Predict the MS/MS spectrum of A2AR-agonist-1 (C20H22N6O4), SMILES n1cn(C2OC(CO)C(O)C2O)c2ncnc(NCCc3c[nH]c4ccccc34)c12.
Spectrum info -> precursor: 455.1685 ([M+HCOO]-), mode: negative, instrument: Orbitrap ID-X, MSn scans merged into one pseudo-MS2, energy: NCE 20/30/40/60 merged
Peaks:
strong (over 30%): 134.0470 [C5H4N5-]	277.1195 | medium (5 to 30%): 92.0253	107.0362	409.1614 [C20H21N6O4-] | weak (up to 5%): 44.9978	65.0144	117.0206 [C5HN4-]	118.0284 [C5H2N4-]	133.0393 [C5H3N5-]	146.0471 [C6H4N5-]
